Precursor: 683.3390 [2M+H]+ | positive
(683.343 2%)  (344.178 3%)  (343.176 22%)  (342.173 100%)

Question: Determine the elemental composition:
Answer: C18H20FN5O
Question: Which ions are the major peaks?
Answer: 342.173 C18H21FN5O+
Question: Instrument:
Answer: Bruker timsTOF Pro 2
Question: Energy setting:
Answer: 20 eV
Question: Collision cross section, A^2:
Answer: 238.7
